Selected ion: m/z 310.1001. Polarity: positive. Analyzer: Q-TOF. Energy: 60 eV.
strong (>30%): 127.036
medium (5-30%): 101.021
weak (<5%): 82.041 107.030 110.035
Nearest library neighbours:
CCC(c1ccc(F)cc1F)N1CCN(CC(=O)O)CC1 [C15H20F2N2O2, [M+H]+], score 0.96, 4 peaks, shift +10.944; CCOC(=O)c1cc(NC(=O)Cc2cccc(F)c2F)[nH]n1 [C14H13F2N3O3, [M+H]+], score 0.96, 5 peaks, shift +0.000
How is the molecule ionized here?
[M+H]+
Which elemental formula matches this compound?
C14H13F2N3O3
Molecular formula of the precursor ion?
C14H14F2N3O3+
Which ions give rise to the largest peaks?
127.036 C7H5F2+; 110.035 C4H4N3O+
Structure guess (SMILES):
c1(CC(=O)Nc2cc(C(=O)OCC)n[nH]2)ccc(F)c(F)c1
